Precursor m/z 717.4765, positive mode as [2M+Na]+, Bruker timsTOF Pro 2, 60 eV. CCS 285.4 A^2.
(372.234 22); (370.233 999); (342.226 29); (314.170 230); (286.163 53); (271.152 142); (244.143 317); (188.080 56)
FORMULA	C17H29N7O
PRECURSOR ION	C34H58N14NaO2+
FRAGMENTS	370.233 C17H29N7NaO+, 314.170 C13H21N7NaO+, 244.143 C12H19N3NaO+, 188.080 C8H11N3NaO+
RDBE	7
SMILES	CCCCn1nnnc1CNC(=O)c1cc(C(C)C)n(C(C)(C)C)n1
